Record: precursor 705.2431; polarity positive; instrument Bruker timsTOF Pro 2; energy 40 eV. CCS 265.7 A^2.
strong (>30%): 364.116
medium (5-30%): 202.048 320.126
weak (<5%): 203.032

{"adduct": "[2M+Na]+", "formula": "C19H19NO5", "rdbe": "11", "smiles": "Cc1cc(C)cc(C(NC(=O)c2cccc3c2OCCO3)C(=O)O)c1", "name": "2-[(2,3-dihydro-1,4-benzodioxin-5-yl)formamido]-2-(3,5-dimethylphenyl)acetic acid"}
